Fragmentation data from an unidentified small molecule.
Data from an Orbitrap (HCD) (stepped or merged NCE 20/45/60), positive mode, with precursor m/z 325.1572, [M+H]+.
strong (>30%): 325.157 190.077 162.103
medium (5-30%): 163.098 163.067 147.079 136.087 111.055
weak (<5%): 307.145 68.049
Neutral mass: 324.1499
Parent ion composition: C17H18FN6+
Identify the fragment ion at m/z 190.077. C10H9FN3+
Predicted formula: C17H17FN6
Number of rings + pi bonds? 12
What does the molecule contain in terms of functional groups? aniline nitrogen, benzene ring, piperazine, pyrimidine, aryl fluoride
SMILES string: n1c(C)ccnc1N1CCN(c2ncnc3cc(F)ccc23)CC1
